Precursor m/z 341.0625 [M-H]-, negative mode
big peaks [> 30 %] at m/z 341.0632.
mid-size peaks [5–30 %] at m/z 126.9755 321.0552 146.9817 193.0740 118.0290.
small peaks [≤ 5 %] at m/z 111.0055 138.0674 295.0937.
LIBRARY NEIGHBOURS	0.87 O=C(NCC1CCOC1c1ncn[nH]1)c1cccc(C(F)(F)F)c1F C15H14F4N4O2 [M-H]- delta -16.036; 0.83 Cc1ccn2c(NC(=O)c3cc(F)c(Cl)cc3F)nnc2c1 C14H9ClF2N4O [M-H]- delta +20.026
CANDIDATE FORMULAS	C14H13ClF2N4O2 (+0.8 ppm), C17H12ClFN4O (+4.1 ppm), C11H19ClF4O3S (+5.3 ppm), C14H18ClF3O2S (+8.7 ppm); 113 CHNOPSFCl formulas within 10 ppm
FORMULA	C14H13ClF2N4O2
SMILES	Clc1cc(F)c(C(=O)NCC2CCOC2c2ncn[nH]2)cc1F
INSTRUMENT	Bruker timsTOF Pro 2
COLLISION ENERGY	20/40/60 eV combined
CCS	179.9
